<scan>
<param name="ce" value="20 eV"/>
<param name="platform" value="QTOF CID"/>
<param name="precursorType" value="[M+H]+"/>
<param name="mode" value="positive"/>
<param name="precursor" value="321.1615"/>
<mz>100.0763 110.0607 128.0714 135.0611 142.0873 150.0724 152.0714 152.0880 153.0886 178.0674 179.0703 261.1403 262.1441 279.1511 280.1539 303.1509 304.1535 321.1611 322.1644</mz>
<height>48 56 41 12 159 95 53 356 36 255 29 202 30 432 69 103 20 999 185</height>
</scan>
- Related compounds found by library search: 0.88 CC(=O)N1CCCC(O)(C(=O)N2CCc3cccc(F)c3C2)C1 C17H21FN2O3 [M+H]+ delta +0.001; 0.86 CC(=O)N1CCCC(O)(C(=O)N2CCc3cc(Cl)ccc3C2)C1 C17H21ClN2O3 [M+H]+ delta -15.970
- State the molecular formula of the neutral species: C17H21FN2O3
- Can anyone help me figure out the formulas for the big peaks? 279.1511 C15H20FN2O2+, 178.0674 C10H9FNO+, 152.0880 C9H11FN+
- Compound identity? 1-[3-(6-fluoro-1,2,3,4-tetrahydroisoquinoline-2-carbonyl)-3-hydroxypiperidin-1-yl]ethan-1-one
- SMILES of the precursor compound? CC(=O)N1CCCC(O)(C(=O)N2CCc3cc(F)ccc3C2)C1
